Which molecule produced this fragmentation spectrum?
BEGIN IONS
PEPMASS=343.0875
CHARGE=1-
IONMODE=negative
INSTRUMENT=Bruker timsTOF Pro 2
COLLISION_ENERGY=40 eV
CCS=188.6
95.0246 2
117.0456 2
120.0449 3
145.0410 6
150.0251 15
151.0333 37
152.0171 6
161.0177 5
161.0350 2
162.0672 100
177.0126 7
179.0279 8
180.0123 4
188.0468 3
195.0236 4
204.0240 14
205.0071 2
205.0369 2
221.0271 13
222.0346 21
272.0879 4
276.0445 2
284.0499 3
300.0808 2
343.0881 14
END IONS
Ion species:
[M-H]-
Which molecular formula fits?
C16H16N4O3S
Functional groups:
amide; furan; thiazole
Output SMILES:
Cc1oc(C(N)=O)cc1-c1csc(NC(=O)C(C)n2cccc2)n1
